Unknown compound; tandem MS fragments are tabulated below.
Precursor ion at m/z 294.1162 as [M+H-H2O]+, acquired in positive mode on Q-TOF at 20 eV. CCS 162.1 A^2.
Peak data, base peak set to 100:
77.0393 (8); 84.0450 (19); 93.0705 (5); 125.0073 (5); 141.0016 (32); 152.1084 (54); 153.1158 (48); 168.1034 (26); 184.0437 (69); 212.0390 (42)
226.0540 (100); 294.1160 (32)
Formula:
C15H21NO4S
What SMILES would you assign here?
O=S(=O)(c1ccccc1)N1CCOCC1C1CCCC1O
